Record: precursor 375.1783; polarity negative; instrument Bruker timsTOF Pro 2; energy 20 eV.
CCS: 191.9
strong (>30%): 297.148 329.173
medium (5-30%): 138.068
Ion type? [M+HCOO]-. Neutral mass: 330.1804. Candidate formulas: C12H27FN2O7 (-0.4 ppm), C16H22N6O2 (-1.0 ppm), C16H24F6 (+5.7 ppm), C15H27ClN4O2 (-6.5 ppm), C15H29ClF2O3 (+8.4 ppm); 36 CHNOPSFCl formulas within 10 ppm. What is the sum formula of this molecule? C16H22N6O2. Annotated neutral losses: CH2O2 (formic acid from the adduct) to 329.173. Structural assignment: CCn1cc(C(=O)NCC2CC(OC)CN2c2ccncn2)cn1.
